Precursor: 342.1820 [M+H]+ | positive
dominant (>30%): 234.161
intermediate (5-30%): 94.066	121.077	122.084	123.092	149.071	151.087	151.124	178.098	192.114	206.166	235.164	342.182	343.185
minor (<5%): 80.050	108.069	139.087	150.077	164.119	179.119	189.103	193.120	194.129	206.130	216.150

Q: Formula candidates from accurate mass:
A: C12H29ClN5O2P (0.0 ppm), C19H23N3O3 (+2.3 ppm), C14H21F2N7O (-8.3 ppm); 41 CHNOPSFCl formulas within 10 ppm
Q: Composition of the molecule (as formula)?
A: C19H23N3O3
Q: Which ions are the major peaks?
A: 234.161 C13H20N3O+; 149.071 C8H9N2O+; 122.084 C7H10N2+
Q: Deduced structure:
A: c1cccc2c1OCC(CN(CC)C(=O)c1ccnc(N(C)C)c1)O2
Q: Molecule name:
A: N-[(2,3-dihydro-1,4-benzodioxin-2-yl)methyl]-2-(dimethylamino)-N-ethylpyridine-4-carboxamide
Q: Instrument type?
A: Bruker timsTOF Pro 2
Q: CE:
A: 40 eV
Q: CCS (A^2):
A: 175.1
